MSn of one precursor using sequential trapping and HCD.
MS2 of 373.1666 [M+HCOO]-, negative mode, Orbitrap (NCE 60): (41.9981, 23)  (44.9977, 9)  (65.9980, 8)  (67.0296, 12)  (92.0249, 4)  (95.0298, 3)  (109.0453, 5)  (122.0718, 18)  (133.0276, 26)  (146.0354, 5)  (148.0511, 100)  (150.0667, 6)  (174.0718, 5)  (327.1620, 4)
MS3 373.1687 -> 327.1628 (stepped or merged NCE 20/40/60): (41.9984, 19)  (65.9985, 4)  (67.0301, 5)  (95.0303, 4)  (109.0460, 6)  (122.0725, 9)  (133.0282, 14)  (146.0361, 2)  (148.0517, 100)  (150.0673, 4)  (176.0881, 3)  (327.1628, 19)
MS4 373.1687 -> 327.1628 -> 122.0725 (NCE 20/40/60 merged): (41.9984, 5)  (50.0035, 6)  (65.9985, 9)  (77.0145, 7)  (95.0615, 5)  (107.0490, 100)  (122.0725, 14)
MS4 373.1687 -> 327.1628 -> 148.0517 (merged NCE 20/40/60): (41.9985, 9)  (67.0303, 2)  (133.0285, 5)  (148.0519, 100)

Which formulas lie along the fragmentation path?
C19H22FN4O3- -(CH2O2)-> C18H20FN4O- -(C12H12FNO)-> C6H8N3-
C19H22FN4O3- -(CH2O2)-> C18H20FN4O- -(C11H14FN)-> C7H6N3O-
Formula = C18H21FN4O
Smiles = CCc1ncc(NC(=O)N2CCC(Cc3ccc(F)cc3)C2)cn1
